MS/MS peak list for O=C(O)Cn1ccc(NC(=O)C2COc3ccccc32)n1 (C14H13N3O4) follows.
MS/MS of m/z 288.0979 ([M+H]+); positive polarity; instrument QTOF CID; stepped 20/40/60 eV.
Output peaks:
65.0389|0.037 C5H5+
69.0444|0.028 C3H5N2+
91.0546|1.000 C7H7+
96.0559|0.381 C4H6N3+
103.0542|0.034 C8H7+
108.0563|0.063 C5H6N3+
119.0496|0.798 C8H7O+
122.0353|0.116 C5H4N3O+
142.0614|0.219 C5H8N3O2+
147.0438|0.039 C9H7O2+
152.0462|0.164 C6H6N3O2+
154.0617|0.061 C6H8N3O2+
168.0419|0.038 C6H6N3O3+
242.0922|0.153 C13H12N3O2+
270.0875|0.066 C14H12N3O3+
288.0983|0.977 C14H14N3O4+
CCS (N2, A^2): 166.7
